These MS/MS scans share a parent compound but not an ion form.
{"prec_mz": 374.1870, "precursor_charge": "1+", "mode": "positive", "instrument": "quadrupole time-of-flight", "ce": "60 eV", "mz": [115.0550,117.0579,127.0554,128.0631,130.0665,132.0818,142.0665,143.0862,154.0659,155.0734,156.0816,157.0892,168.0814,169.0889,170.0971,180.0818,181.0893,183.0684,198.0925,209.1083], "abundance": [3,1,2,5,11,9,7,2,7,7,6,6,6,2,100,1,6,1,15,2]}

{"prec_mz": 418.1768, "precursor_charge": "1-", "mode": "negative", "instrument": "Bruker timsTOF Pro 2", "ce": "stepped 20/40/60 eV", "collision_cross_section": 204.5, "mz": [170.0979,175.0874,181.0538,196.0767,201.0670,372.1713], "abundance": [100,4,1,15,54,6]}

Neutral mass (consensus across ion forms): 373.1797 from 374.1870 as [M+H]+, 373.1786 from 418.1768 as [M+HCOO]-
- Formula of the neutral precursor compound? C23H23N3O2
- MS2 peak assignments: from the [M+HCOO]- precursor, 372.1713 C23H22N3O2-, 201.0670 C11H9N2O2-, 196.0767 C13H10NO-, 175.0874 C10H11N2O-, 170.0979 C12H12N-
- Elucidated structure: Cc1nc2ccccc2c(C)c1CC(=O)N1Cc2ccccc2CC1C(N)=O
